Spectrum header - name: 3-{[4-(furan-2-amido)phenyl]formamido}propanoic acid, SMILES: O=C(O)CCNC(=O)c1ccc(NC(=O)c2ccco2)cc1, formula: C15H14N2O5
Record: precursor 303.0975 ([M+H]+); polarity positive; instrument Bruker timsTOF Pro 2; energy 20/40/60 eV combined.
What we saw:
214.0504 100 C12H8NO3+
121.0289 31
95.0134 37 C5H3O2+
93.0344 4
